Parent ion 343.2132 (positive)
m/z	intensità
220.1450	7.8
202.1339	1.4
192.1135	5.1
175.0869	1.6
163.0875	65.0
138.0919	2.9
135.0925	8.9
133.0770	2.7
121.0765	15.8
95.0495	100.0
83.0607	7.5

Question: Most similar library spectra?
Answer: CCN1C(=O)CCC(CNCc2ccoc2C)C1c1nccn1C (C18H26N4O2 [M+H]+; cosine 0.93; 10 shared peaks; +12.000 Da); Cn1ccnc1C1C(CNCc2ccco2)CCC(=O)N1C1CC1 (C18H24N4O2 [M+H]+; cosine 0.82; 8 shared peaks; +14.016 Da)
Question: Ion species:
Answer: [M+H]+
Question: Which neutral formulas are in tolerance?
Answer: C19H26N4O2 (+1.0 ppm), C18H30O6 (+4.9 ppm), C11H31ClN8S (-6.3 ppm); 33 CHNOPSFCl formulas within 10 ppm
Question: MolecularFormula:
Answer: C19H26N4O2
Question: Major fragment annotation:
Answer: 163.0875 C9H11N2O+; 121.0765 C7H9N2+; 95.0495 C6H7O+
Question: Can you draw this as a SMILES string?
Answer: Cc1ccc(CNCC2CCC(=O)N(C3CC3)C2c2nccn2C)o1
Question: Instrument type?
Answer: Bruker timsTOF Pro 2
Question: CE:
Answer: 40 eV
Question: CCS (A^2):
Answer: 177.8
